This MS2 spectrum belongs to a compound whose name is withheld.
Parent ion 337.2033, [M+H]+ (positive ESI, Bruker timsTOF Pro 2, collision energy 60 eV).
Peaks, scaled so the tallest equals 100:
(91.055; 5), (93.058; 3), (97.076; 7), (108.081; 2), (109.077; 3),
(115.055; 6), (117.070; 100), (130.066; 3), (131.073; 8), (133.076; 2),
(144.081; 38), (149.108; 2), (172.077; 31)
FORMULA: C20H24N4O
SMILES: Cc1cc(C)c2cc(C(=O)N3CCCC3c3cn(C)nc3C)[nH]c2c1
